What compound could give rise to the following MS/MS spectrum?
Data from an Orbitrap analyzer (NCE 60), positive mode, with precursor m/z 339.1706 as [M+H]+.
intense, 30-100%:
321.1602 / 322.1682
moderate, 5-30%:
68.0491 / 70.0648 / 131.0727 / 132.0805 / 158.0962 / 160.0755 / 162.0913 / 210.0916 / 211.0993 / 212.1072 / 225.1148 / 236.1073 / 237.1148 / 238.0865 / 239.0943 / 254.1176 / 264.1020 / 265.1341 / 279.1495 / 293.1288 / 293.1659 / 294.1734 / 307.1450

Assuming [M+H]+, what neutral mass results? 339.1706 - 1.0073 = 338.1633 Da.
We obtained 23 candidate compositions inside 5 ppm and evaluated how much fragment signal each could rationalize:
C20H22N2O3 +0.8 ppm, 100%
C15H23ClN6O +3.4 ppm, 85%
C14H23N6O2P +3.9 ppm, 90%
The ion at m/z 307.1450 discriminates the candidates: C20H22N2O3 gives C19H19N2O2+, while C14H23N6O2P offers no subformula.
Taking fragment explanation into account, C20H22N2O3 ranks highest (+0.8 ppm; RDBE 11).
The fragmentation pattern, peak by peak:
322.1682 C20H22N2O2+, loss of HO
321.1602 C20H21N2O2+, loss of water (H2O)
293.1288 C18H17N2O2+, loss of C2H6O
279.1495 C18H19N2O+, loss of C2H4O2
239.0943 C15H13NO2+, loss of C5H10NO
225.1148 C15H15NO+, loss of C5H8NO2
212.1072 C14H14NO+, loss of C6H9NO2
211.0993 C14H13NO+, loss of C6H10NO2
68.0491 C4H6N+, loss of C16H17NO3
Rough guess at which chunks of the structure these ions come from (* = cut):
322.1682 *[N+]12CC=CC34CCC5C(CC1)c1ccc(OC)cc1N(C(=O)C3)C542
321.1602 *[N+]12CC=CC34CCC5C(CC1)c1ccc(OC)cc1N(C(=O)C3)C542
Final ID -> COc1ccc2c(c1)N1C(=O)CC34C=CC[N+]5([O-])CCC2C(CC3)C145 | C20H22N2O3
